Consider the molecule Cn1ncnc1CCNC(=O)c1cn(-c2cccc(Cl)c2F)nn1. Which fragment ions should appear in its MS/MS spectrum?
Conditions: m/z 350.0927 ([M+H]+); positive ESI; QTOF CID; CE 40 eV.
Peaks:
[225.024, 28]
[213.025, 6]
[195.997, 4]
[168.002, 4]
[145.009, 10]
[137.082, 5] C6H9N4+
[135.048, 2]
[110.072, 100] C5H8N3+
[98.071, 2] C4H8N3+
[82.040, 5] C3H4N3+
CCS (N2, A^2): 183.6
